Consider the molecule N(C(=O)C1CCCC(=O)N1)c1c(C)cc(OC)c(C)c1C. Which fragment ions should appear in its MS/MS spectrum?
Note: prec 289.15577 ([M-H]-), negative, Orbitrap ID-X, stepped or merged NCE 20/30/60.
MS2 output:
Ion m/z,relative abundance
148.07619,54
176.07099,100
256.12116,3
274.13163,39
289.15527,97
